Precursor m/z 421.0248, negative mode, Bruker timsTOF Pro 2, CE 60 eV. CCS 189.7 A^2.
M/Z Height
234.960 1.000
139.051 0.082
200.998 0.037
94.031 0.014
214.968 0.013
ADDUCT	[M+HCOO]-
CANDIDATE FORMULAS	C12H15F3O6S2 (+1.0 ppm), C15H12ClF3N2O2S (+1.6 ppm), C21H7F3N2S (-4.3 ppm), C16H13ClF3O3P (+6.1 ppm), C13H6ClFN8O3 (+8.1 ppm); 205 CHNOPSFCl formulas within 10 ppm
FORMULA	C15H12ClF3N2O2S
SMILES	NC(=O)C1CCN(C(=O)c2sc3cc(C(F)(F)F)ccc3c2Cl)C1
NAME	1-[3-chloro-6-(trifluoromethyl)-1-benzothiophene-2-carbonyl]pyrrolidine-3-carboxamide
